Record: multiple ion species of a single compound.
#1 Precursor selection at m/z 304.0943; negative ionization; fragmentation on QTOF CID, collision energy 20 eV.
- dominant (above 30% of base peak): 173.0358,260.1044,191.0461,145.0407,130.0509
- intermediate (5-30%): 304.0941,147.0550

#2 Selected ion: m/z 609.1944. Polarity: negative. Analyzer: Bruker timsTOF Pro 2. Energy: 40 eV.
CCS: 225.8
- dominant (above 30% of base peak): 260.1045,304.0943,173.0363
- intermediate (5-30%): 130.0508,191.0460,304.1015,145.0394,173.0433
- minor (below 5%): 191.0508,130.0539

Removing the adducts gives 305.1016 from 304.0943 as [M-H]-, 305.1008 from 609.1944 as [2M-H]-.
Deduce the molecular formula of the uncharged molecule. C14H15N3O5. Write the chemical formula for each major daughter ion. from the [2M-H]- precursor, 304.0943 C14H14N3O5-; 260.1045 C13H14N3O3-; 173.0363 C9H5N2O2-; 145.0394 C8H5N2O-; 130.0508 C5H8NO3-. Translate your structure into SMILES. O=C(O)C1COCCN1C(=O)Cn1c(=O)[nH]c2ccccc21.
